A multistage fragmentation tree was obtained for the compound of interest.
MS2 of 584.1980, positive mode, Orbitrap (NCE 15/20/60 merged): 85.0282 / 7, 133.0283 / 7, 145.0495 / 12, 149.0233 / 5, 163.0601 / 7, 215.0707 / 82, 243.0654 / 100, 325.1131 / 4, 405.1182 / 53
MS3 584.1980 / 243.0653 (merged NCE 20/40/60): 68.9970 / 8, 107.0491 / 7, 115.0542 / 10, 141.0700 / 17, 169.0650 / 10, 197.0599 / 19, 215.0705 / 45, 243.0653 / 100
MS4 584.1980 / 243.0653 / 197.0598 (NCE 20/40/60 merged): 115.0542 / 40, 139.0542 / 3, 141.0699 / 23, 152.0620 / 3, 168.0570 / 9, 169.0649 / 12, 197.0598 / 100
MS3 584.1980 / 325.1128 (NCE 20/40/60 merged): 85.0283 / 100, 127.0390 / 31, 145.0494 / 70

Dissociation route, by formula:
C26H34NO14+, minus C12H23NO10 gives C14H11O4+, minus CH2O2 gives C13H9O2+
Which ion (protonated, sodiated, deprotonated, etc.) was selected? [M+NH4]+. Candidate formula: C26H30O14. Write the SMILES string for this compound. C1(O)C(Oc2cc(O)cc(-c3cc4ccc(OC5OC(CO)C(O)C(O)C5O)cc4o3)c2)OC(CO)C(O)C1O. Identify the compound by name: Mulberroside F.
